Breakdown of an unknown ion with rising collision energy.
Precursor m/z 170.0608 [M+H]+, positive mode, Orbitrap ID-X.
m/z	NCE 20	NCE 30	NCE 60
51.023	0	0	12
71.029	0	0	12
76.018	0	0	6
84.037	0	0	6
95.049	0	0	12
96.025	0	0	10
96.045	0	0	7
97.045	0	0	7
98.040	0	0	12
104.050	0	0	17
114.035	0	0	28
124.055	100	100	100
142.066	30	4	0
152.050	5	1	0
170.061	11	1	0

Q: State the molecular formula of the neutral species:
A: C8H8FNO2
Q: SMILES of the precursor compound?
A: CC(C(=O)O)c1ncccc1F
